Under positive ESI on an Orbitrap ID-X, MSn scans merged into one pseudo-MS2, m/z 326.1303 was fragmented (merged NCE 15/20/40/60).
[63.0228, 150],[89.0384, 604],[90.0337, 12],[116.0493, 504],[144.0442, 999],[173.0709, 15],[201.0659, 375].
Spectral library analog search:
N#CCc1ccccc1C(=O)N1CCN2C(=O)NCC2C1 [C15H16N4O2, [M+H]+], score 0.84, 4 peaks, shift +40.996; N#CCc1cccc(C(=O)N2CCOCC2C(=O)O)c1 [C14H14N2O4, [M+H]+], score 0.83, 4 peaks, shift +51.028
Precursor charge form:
[M+H]+
Possible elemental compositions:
C11H21F5NO2P (+0.1 ppm), C10H18ClF2N7O (+0.2 ppm), C18H16FN3O2 (+1.1 ppm), C7H19ClF3N7O2 (-3.3 ppm), C13H17ClFN7 (+3.8 ppm); 24 CHNOPSFCl formulas within 5 ppm
Molecular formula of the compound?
C18H16FN3O2
Precursor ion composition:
C18H17FN3O2+
Interpreted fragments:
201.0659 C11H9N2O2+; 144.0442 C9H6NO+; 116.0493 C8H6N+; 89.0384 C7H5+
Determine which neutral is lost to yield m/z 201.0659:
C7H8FN
Rings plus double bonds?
12
What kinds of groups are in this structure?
amide, benzene ring, indole, aryl fluoride
Structure, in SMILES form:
Cc1ccc(NC(=O)CNC(=O)c2c[nH]c3ccccc23)cc1F
